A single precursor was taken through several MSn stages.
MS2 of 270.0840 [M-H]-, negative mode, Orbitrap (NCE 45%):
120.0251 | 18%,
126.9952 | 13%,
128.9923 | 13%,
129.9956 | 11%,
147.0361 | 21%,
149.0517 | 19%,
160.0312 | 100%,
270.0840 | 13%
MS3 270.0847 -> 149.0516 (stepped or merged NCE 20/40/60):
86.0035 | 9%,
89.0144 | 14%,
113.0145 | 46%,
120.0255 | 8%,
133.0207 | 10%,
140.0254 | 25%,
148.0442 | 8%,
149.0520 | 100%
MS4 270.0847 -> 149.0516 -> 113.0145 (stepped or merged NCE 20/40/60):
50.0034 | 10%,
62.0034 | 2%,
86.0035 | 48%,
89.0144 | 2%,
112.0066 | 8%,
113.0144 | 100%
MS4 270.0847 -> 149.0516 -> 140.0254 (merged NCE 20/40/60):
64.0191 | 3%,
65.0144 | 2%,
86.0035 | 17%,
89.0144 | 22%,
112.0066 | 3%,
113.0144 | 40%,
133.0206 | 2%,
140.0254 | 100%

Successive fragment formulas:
C15H10F2N3- -(C7H4FN)-> C8H6FN2- -(CH5F)-> C7HN2-
What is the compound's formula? C15H11F2N3
Can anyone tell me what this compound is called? Spautin-1
SMILES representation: Fc1ccc(CNc2ncnc3ccc(F)cc23)cc1
